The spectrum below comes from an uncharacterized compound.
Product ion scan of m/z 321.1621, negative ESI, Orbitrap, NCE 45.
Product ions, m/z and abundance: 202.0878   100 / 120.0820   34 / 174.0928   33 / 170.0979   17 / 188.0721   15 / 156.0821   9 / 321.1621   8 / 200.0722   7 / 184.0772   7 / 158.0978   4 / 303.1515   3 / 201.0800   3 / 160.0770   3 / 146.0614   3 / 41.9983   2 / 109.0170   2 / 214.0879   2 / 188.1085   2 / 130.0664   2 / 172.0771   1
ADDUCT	[M-H]-
FORMULA	C20H22N2O2
SMILES	Cc1cccc(C)c1NC(=O)C1CC(=O)N(Cc2ccccc2)C1
